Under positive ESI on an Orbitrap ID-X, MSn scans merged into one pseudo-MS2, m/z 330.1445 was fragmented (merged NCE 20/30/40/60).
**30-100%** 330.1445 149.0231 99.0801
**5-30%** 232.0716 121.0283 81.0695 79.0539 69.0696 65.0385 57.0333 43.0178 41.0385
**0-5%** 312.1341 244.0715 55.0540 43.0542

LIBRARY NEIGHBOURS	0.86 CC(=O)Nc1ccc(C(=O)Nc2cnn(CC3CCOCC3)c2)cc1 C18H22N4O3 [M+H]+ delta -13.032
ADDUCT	[M+H]+
FORMULA	C17H19N3O4
RDBE	10
SMILES	O=C(Nc1cnn(CC2CCOCC2)c1)c1ccc2c(c1)OCO2
